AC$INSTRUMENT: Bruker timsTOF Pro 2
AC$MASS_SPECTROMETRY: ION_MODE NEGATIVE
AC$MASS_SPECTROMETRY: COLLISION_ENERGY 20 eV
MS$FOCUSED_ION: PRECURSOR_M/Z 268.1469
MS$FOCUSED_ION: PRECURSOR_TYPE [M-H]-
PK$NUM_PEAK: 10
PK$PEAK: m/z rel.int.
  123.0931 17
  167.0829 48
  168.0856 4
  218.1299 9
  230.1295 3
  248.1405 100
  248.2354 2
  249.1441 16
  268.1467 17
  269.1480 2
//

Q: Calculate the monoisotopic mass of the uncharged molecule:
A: 269.1540
Q: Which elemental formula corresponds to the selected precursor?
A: C13H19FN3O2-
Q: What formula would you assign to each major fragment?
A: 248.1405 C13H18N3O2-, 218.1299 C12H16N3O-, 123.0931 C7H11N2-
Q: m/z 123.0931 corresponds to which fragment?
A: C7H11N2-
Q: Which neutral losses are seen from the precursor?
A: FH (hydrogen fluoride) to 248.1405
Q: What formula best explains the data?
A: C13H20FN3O2
Q: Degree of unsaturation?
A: 5
Q: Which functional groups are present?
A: amide; alcohol; pyrrolidine; pyrazole
Q: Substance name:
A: [(2S,4S)-1-(3-tert-butyl-1H-pyrazole-5-carbonyl)-4-fluoropyrrolidin-2-yl]methanol
Q: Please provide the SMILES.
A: CC(C)(C)c1cc(C(=O)N2CC(F)CC2CO)[nH]n1
